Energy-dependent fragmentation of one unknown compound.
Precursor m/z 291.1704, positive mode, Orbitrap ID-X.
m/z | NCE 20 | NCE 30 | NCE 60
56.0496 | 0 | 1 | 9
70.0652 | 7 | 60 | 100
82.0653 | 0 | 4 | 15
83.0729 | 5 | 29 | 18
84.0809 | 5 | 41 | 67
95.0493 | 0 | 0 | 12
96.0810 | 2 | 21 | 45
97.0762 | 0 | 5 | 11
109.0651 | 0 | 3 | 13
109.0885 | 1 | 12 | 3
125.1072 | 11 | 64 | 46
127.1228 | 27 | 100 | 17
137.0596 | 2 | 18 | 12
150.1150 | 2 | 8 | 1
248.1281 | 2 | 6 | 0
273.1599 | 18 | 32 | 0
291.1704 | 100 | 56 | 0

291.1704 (C16H23N2O3+) rules the low-energy spectrum, and 70.0652 (C4H8N+) rules the high-energy one.
1. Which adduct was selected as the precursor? [M+H]+
2. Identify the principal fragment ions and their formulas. 273.1599 C16H21N2O2+, 137.0596 C8H9O2+, 127.1228 C7H15N2+, 125.1072 C7H13N2+, 109.0885 C7H11N+, 109.0651 C7H9O+, 97.0762 C5H9N2+, 96.0810 C6H10N+
3. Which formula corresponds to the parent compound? C16H22N2O3
4. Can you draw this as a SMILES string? COc1ccc(OCC(=O)N2CCN3CCCC3C2)cc1
